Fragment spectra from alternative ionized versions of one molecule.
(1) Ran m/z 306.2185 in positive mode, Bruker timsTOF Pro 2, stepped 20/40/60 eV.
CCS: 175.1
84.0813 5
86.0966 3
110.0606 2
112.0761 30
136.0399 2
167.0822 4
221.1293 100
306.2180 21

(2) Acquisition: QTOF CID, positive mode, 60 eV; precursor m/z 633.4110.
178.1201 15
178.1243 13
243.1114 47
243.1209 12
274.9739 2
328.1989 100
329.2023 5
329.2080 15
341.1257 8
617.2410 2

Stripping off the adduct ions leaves 305.2112 from 306.2185 as [M+H]+; 305.2109 from 633.4110 as [2M+Na]+.
Question: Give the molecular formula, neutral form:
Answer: C17H27N3O2
Question: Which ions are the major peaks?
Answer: from the [M+H]+ precursor, 221.1293 C12H17N2O2+; 167.0822 C8H11N2O2+; 112.0761 C6H10NO+; 84.0813 C5H10N+
Question: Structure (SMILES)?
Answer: CN(C(=O)NCC(c1ccco1)N1CCCCC1)C1CCC1
